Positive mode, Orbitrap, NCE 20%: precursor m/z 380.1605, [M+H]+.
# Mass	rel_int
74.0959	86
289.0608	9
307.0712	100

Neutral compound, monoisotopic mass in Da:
379.1532
Neutral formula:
C21H21N3O4
Losses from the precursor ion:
C4H11N (diethylamine) to 307.0712
Output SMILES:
CCN(CC)C(=O)c1ccccc1NC(=O)CN1C(=O)c2ccccc2C1=O
